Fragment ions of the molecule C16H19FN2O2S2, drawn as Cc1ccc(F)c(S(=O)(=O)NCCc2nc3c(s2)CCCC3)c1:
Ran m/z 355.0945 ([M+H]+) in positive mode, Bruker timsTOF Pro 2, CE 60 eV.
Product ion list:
m/z	abundance
77.0391	0.20
79.0546	0.31
83.0296	0.23
85.0112	0.08
109.0451	1.00
113.0424	0.12
125.0307	0.33
126.0372	0.18
137.0512	0.09
138.0375	0.58
152.0531	0.21
153.0608	0.48
154.0684	0.27
166.0688	0.67
173.0070	0.10
CCS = 180.2
